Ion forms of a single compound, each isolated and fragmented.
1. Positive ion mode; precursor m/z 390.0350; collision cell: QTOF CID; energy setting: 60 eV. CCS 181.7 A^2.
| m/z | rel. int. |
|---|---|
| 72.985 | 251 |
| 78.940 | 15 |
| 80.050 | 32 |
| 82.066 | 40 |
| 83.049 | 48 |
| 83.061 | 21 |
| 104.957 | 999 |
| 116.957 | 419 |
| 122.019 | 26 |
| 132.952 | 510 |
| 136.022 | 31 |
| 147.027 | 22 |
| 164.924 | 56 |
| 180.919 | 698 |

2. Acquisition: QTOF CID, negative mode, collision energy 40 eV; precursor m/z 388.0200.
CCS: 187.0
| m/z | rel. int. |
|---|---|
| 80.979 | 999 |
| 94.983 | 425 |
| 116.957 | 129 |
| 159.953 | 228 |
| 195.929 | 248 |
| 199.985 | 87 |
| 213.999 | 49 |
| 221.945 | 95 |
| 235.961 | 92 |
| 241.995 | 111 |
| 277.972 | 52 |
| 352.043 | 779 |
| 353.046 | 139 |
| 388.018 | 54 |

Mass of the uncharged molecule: 389.0277 from 390.0350 as [M+H]+; 389.0273 from 388.0200 as [M-H]-.
Question: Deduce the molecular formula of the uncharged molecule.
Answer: C14H16ClN3O4S2
Question: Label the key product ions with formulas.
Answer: from the [M-H]- precursor, 352.043 C14H14N3O4S2-; 195.929 C4H3ClNO2S2-; 159.953 C4H2NO2S2-; 116.957 C4H2ClS-; 80.979 C4HS-
Question: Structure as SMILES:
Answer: Clc1ccc(S(=O)(=O)NCC2CCC(c3nc(C4CC4)no3)O2)s1
